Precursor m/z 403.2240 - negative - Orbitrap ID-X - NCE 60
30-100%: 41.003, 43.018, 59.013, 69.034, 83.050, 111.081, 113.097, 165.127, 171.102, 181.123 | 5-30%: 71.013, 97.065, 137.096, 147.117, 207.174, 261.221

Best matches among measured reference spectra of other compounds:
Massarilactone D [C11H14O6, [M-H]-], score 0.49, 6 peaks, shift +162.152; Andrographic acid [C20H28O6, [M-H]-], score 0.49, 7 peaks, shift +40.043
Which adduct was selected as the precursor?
[M+Cl]-
MONOISOTOPIC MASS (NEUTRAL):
368.2563
Give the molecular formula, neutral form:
C21H36O5
Key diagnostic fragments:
59.013 = acetate or sugar cross-ring ion
Connectivity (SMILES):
CCCCCC(C)(O)C=CC1C(O)CC(O)C1CC=CCCCC(=O)O
What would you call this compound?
Carboprost
